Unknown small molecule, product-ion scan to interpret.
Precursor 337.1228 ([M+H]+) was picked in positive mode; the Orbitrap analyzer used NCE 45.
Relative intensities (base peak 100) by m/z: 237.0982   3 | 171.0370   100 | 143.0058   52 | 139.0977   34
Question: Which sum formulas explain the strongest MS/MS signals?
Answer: 171.0370 C9H9ClF+, 139.0977 C6H11N4+
Question: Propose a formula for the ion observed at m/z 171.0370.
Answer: C9H9ClF+
Question: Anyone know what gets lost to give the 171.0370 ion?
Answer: C7H10N4O
Question: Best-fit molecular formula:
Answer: C16H18ClFN4O
Question: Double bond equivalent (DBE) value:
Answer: 9
Question: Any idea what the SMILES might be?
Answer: Cc1nnc(NC(=O)C(C)(C)c2ccc(Cl)cc2F)n1C1CC1
